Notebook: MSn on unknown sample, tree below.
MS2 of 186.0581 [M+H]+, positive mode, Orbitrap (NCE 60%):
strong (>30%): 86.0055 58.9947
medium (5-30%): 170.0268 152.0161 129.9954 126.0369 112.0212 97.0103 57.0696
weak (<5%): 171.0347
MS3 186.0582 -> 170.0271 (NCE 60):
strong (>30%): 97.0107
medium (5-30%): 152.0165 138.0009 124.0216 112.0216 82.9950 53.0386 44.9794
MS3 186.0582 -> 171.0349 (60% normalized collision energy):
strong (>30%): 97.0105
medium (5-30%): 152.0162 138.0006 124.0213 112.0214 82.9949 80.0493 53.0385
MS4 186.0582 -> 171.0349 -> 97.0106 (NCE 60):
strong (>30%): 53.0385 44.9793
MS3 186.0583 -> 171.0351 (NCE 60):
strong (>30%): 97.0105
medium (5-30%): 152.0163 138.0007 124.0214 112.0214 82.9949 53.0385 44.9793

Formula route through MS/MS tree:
C8H12NO2S+ -(CH4)-> C7H8NO2S+
C8H12NO2S+ -(CH3)-> C7H9NO2S+
C8H12NO2S+ -(CH3)-> C7H9NO2S+
Formula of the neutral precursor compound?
C8H11NO2S
Molecular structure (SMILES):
CC(C)(C)c1ncsc1C(=O)O
